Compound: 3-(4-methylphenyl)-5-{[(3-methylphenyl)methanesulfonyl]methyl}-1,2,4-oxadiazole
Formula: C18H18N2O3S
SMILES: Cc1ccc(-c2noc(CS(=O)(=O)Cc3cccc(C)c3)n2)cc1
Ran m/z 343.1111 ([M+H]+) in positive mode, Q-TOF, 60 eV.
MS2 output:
strong [>30%]: 105.0707 [C8H9+], 77.0390 [C6H5+]
medium [5-30%]: 133.0771 [C8H9N2+], 103.0549 [C8H7+], 91.0549 [C7H7+], 79.0546 [C6H7+]
weak [<5%]: 119.0862, 117.0708
Collision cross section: 172.5
